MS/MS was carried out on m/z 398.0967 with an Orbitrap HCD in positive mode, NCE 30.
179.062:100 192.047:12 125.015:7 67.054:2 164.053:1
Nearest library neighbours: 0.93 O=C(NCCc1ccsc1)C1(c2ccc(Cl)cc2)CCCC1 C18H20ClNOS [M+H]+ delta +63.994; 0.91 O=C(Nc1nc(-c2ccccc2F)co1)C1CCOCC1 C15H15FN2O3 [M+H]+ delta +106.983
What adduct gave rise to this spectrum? [M+H-H2O]+
Formulas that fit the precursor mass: C11H24ClF2N3O7S (+2.0 ppm), C22H22ClNO3S (-2.2 ppm), C15H28Cl2N3O2PS (-4.1 ppm), C12H22F4NO8P (-4.6 ppm); 106 CHNOPSFCl formulas within 5 ppm
Formula: C22H22ClNO3S
Tentative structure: O=C(NCC(O)(c1ccsc1)c1ccco1)C1(c2ccc(Cl)cc2)CCCC1
